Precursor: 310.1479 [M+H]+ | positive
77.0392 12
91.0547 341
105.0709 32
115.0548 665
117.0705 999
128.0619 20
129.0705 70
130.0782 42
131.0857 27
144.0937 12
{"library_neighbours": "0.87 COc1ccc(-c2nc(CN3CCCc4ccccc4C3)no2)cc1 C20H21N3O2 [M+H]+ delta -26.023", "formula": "C16H23NO3S", "fragments": "130.0782 C10H10+; 129.0705 C10H9+; 117.0705 C9H9+; 115.0548 C9H7+; 91.0547 C7H7+", "rdbe": "6", "smiles": "CCS(=O)(=O)CC(=O)NCC1(C)CCCc2ccccc21", "instrument": "Bruker timsTOF Pro 2", "collision_energy": "60 eV", "ccs": "170.0"}
